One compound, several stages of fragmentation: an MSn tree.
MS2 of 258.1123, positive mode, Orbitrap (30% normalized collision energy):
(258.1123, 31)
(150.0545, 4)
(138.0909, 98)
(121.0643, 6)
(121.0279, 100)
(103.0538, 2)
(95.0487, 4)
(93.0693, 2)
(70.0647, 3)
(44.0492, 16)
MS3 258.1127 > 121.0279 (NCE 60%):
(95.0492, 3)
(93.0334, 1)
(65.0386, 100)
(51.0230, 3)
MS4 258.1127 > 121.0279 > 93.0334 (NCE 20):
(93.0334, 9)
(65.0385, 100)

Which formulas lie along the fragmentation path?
C15H16NO3+ -(C8H11NO)-> C7H5O2+ -(CO)-> C6H5O+
{"adduct": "[M+H]+", "formula": "C15H15NO3", "smiles": "O=C(c1ccccc1O)N1CCC(c2ccco2)C1"}
